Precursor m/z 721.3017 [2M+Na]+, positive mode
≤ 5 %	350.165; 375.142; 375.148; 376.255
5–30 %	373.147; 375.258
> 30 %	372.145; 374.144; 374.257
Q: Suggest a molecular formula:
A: C18H24ClN3O2
Q: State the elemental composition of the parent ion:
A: C36H48Cl2N6NaO4+
Q: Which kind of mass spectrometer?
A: Bruker timsTOF Pro 2
Q: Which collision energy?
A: 20 eV
Q: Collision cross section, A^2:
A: 267.0
